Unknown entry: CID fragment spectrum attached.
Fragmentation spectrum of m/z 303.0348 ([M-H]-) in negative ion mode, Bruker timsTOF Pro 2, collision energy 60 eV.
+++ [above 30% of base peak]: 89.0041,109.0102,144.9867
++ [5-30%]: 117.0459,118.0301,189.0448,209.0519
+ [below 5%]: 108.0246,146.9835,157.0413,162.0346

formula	C15H10ClFN2O2
smiles	N#Cc1ccc(NC(=O)COc2ccc(F)cc2Cl)cc1
